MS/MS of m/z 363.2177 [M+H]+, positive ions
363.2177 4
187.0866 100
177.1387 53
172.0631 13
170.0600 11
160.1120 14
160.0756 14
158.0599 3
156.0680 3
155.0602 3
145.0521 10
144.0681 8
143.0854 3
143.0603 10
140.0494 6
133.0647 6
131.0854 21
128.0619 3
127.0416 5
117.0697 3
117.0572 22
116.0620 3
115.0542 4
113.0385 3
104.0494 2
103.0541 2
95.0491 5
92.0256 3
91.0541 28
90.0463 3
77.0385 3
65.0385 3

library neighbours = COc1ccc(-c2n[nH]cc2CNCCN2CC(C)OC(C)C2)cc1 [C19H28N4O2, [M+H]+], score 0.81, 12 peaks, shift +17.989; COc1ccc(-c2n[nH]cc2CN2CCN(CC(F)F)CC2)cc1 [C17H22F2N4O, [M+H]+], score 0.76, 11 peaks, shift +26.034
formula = C22H26N4O
precursor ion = C22H27N4O+
fragments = 187.0866 C11H11N2O+, 177.1387 C11H17N2+, 172.0631 C10H8N2O+, 170.0600 C11H8NO+, 160.1120 C11H14N+, 131.0854 C10H11+, 117.0572 C8H7N+, 91.0541 C7H7+
diagnostic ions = 91.0541 = benzyl/tropylium
smiles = COc1ccc(-c2[nH]ncc2CN2CC(CN)C(c3ccccc3)C2)cc1
instrument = Orbitrap ID-X, MSn scans merged into one pseudo-MS2
collision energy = merged NCE 20/30/40/60
